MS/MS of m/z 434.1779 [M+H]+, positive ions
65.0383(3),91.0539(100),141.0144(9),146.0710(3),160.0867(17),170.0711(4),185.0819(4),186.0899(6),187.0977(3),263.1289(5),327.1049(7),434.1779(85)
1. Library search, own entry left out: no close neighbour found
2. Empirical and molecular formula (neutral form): C24H21F2N5O
3. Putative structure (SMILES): O=C(c1cc(F)ccc1F)N1CCC2(C1)Nc1cccnc1N=C2NCc1ccccc1
4. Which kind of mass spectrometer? Orbitrap ID-X
5. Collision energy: stepped or merged NCE 20/45/60
